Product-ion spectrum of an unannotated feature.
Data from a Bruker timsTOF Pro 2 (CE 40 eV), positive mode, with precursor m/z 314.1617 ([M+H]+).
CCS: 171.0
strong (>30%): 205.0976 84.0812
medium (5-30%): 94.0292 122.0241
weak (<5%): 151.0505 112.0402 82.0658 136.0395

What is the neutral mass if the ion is [M+H]+? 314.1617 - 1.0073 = 313.1544 Da.
Of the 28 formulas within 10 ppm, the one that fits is C16H19N5O2 (+1.8 ppm, RDBE 10).
Reading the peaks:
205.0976 C11H13N2O2+, loss of C5H7N3
122.0241 C6H4NO2+, loss of C10H16N4
94.0292 C5H4NO+, loss of C11H16N4O
84.0812 C5H10N+, loss of C11H10N4O2
Suggested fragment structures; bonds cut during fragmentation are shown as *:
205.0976 *CC1CCCN1C(=O)c1ncccc1O
122.0241 *C(=O)c1ncccc1O
94.0292 *c1ncccc1O
84.0812 *CC1CCCN1*
Confirmed: O=C(c1ncccc1O)N1CCCC1Cn1cc(C2CC2)nn1 (C16H19N5O2).
